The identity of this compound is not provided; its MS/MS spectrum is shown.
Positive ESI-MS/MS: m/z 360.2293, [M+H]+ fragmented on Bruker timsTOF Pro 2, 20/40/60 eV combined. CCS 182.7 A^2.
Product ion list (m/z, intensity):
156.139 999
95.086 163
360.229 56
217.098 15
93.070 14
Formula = C20H29N3O3
Name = {4-[({3-[(3,5-dimethylphenoxy)methyl]-1,2,4-oxadiazol-5-yl}methyl)(methyl)amino]cyclohexyl}methanol
Smiles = Cc1cc(C)cc(OCc2noc(CN(C)C3CCC(CO)CC3)n2)c1
